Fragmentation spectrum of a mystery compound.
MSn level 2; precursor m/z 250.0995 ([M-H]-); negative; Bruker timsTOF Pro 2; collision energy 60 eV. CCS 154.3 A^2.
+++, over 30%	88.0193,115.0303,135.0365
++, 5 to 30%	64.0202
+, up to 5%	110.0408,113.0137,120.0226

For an [M-H]- ion, the uncharged species has mass 250.0995 + 1.0073 = 251.1068 Da.
Of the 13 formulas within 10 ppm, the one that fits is C12H14FN3O2 (-0.9 ppm, RDBE 7).
Observed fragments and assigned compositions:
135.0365 C7H4FN2-, loss of C5H9NO2
115.0303 C7H3N2-, loss of C5H10FNO2
88.0193 C6H2N-, loss of C6H11FN2O2
Fragment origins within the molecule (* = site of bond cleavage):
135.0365 *Nc1cccc(F)c1C#N
115.0303 *Nc1cccc(*)c1C#N
Spectrum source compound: C(=O)(COC)NCCNc1cccc(F)c1C#N, C12H14FN3O2.
